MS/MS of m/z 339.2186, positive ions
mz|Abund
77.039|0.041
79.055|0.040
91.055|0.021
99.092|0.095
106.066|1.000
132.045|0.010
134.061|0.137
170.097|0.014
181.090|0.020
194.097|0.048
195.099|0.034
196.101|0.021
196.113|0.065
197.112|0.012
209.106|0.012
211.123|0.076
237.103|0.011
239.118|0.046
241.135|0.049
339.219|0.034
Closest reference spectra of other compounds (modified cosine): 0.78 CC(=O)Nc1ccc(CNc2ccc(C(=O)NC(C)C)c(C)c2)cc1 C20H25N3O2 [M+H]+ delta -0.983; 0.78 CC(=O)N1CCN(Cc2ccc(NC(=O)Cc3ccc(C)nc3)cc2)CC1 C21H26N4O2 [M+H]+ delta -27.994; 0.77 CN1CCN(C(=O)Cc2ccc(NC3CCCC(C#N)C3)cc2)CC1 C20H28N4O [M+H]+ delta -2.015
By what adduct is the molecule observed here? [M+H]+
What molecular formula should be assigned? C20H26N4O
How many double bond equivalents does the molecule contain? 10
Structure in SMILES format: Cc1ccc(CC(=O)Nc2cccc(CN3CCN(C)CC3)c2)cn1
What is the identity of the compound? N-{3-[(4-methylpiperazin-1-yl)methyl]phenyl}-2-(6-methylpyridin-3-yl)acetamide
Which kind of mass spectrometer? Bruker timsTOF Pro 2
Collision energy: 40 eV
CCS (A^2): 175.5
